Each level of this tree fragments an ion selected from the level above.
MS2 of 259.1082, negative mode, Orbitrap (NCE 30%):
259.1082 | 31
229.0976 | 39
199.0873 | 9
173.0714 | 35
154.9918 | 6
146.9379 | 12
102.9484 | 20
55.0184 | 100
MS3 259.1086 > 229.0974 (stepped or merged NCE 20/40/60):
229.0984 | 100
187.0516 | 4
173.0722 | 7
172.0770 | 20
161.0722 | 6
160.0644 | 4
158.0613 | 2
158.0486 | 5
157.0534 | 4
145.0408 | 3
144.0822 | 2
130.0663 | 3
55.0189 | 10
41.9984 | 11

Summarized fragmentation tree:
C14H15N2O3- -(CH2O)-> C13H13N2O2-
ADDUCT	[M-H]-
FORMULA	C14H16N2O3
SMILES	CN1Cc2c(NC(=O)C3(C)COC3)cccc2C1=O
